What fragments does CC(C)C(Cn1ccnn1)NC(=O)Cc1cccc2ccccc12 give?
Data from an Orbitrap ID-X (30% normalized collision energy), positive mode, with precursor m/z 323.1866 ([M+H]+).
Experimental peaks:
mz 86.0959 intens 13 = C5H12N+; mz 105.0330 intens 2; mz 122.0231 intens 2; mz 141.0696 intens 10 = C11H9+; mz 155.1286 intens 2 = C7H15N4+; mz 254.1537 intens 100 = C17H20NO+
